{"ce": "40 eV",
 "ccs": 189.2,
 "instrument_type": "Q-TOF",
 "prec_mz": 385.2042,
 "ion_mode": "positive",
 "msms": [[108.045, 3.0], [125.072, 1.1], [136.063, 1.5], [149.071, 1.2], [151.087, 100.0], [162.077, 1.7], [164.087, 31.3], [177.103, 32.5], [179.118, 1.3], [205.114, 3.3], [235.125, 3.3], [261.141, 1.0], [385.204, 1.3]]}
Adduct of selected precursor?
[M+H]+
Neutral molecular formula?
C21H25FN4O2
Any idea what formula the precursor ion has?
C21H26FN4O2+
MS2 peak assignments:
205.114 C12H14FN2+; 177.103 C10H13N2O+; 164.087 C10H11FN+
Write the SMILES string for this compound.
COc1ccnc(N2CCN(C3CCCN(c4ccccc4F)C3=O)CC2)c1
